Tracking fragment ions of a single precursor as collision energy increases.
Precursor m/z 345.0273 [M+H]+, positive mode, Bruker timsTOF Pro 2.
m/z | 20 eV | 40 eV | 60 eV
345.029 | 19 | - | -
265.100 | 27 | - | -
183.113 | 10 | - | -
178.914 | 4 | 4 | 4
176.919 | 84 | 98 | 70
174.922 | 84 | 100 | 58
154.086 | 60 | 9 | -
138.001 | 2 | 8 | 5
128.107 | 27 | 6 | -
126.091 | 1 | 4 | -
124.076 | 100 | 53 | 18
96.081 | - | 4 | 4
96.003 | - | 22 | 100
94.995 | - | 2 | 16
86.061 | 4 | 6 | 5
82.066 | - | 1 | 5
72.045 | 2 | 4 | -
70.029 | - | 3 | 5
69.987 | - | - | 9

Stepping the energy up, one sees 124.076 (C7H10NO+) lose its lead to 96.003 (C5H4S+).
1. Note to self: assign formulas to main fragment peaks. 265.100 C13H17N2O2S+; 174.922 C5H4BrS+; 154.086 C8H12NO2+; 128.107 C7H14NO+; 124.076 C7H10NO+; 96.003 C5H4S+; 94.995 C5H3S+
2. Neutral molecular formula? C13H17BrN2O2S
3. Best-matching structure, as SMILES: O=C(NCc1ccc(Br)s1)N1CCOCC1C1CC1
